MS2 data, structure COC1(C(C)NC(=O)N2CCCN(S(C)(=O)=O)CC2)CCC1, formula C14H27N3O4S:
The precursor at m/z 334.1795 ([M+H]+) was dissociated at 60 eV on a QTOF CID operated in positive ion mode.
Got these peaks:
{81.071,"31" <C6H9+>|84.082,"29" <C5H10N+>|99.056,"96" <C4H7N2O+>|99.093,"100" <C5H11N2+>|101.108,"81" <C5H13N2+>|126.079,"34" <C6H10N2O+>|127.087,"69" <C6H11N2O+>|179.085,"36"}
